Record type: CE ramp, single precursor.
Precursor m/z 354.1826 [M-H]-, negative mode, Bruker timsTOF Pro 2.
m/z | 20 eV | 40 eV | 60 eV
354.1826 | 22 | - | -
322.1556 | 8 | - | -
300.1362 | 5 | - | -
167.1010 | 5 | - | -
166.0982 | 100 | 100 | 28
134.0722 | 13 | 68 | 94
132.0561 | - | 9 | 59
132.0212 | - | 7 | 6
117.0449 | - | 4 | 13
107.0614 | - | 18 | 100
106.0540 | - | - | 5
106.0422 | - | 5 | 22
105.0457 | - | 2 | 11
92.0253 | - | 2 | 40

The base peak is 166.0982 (C8H12N3O-) when the collision energy is low and 107.0614 (C6H7N2-) when it is high.
Q: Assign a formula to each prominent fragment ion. 166.0982 C8H12N3O-, 134.0722 C7H8N3-, 132.0561 C7H6N3-, 117.0449 C7H5N2-, 107.0614 C6H7N2-, 106.0422 C5H4N3-, 105.0457 C6H5N2-, 92.0253 C4H2N3-
Molecular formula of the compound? C20H25N3O3
Give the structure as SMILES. CC=CCOc1cccc(CC(=O)N2CC(OC)CC2c2ncc[nH]2)c1
